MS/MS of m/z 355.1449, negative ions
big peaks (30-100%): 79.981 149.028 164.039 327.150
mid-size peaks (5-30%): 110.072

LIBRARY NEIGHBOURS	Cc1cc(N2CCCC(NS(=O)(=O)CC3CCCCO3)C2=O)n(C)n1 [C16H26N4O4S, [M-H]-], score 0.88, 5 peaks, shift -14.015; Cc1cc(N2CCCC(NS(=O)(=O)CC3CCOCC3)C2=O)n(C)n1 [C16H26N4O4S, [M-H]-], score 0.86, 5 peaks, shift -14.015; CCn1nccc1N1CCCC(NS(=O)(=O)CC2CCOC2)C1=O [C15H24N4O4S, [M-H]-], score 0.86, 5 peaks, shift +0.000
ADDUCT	[M-H]-
FORMULA	C15H24N4O4S
RDBE	6
SMILES	Cc1cc(N2CCCC(NS(=O)(=O)CC3CCOC3)C2=O)n(C)n1
INSTRUMENT	Bruker timsTOF Pro 2
COLLISION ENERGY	40 eV
CCS	191.9
